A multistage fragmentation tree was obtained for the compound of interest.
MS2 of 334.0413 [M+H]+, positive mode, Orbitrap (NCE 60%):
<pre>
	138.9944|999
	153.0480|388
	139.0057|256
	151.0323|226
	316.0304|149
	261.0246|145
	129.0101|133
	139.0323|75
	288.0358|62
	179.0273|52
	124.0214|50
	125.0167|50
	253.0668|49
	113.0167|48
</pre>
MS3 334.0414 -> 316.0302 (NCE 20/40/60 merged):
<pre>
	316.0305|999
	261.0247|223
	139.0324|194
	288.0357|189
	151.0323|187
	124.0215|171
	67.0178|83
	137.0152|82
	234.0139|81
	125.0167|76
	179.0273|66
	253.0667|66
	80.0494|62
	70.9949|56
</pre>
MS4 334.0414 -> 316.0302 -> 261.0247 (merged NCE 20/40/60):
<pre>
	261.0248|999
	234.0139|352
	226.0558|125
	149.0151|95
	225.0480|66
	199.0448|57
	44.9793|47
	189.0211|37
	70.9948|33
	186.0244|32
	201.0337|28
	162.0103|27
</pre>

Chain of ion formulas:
C15H13ClN3O2S+ -(H2O)-> C15H11ClN3OS+ -(C2HNO)-> C13H10ClN2S+
Molecular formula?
C15H12ClN3O2S
Which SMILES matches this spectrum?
Cc1nc2scc(C)n2c(=O)c1NC(=O)c1ccc(Cl)cc1
